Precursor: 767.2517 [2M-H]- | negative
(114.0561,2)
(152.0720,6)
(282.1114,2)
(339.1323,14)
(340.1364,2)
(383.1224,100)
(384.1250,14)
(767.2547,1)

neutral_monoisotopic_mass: 384.1297
State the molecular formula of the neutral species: C18H19F3N2O4
Exercise: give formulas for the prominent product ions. 383.1224 C18H18F3N2O4-, 152.0720 C8H10NO2-
Proposed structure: CN1C(=O)CC(C(=O)N2CCC(C(=O)O)C2)C1c1ccc(C(F)(F)F)cc1
Structure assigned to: 1-{1-methyl-5-oxo-2-[4-(trifluoromethyl)phenyl]pyrrolidine-3-carbonyl}pyrrolidine-3-carboxylic acid
MS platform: Bruker timsTOF Pro 2
CE: 20/40/60 eV combined
Collision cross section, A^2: 261.3
